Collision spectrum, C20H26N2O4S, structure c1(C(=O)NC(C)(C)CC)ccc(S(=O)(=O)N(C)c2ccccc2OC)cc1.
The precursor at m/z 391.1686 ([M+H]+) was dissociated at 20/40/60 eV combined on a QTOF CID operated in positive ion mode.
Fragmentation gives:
mz,intensity,formula
391.1675,2,C20H27N2O4S+
137.0841,100,C8H11NO+
122.0605,49,C7H8NO+
121.0526,2,C7H7NO+
95.0491,3,C6H7O+
94.0653,9,C6H8N+
CCS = 199.4
